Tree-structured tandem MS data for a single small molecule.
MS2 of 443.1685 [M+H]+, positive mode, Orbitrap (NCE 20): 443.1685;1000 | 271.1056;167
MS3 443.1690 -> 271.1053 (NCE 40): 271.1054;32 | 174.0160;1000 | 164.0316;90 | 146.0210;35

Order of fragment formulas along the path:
C23H22F3N4O2+ -(C10H8N2O)-> C13H14F3N2O+
Formula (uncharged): C23H21F3N4O2. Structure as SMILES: FC(F)(F)c1ccc(C(=O)N2CCC(Cn3nc(-c4ccccc4)ccc3=O)CC2)cn1.
